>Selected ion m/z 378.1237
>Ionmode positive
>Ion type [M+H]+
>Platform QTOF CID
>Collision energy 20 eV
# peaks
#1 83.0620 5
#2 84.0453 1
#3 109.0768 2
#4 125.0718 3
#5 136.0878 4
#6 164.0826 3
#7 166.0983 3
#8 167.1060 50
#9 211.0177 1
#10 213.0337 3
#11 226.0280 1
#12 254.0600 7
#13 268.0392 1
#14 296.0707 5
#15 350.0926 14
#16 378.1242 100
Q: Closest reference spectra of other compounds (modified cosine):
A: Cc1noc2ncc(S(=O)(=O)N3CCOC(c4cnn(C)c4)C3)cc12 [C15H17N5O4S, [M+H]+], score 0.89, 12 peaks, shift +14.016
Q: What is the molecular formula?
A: C16H19N5O4S
Q: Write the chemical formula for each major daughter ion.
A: 350.0926 C14H16N5O4S+; 296.0707 C12H14N3O4S+; 254.0600 C10H12N3O3S+; 166.0983 C8H12N3O+; 164.0826 C8H10N3O+; 136.0878 C7H10N3+; 125.0718 C6H9N2O+; 83.0620 C4H7N2+
Q: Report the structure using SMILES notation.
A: CCc1noc2ncc(S(=O)(=O)N3CCOC(c4cnn(C)c4)C3)cc12
